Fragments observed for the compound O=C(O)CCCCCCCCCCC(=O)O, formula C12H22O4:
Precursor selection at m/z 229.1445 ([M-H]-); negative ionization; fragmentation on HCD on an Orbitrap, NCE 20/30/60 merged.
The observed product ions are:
(167.144,40)
(211.133,54)
(229.144,100)
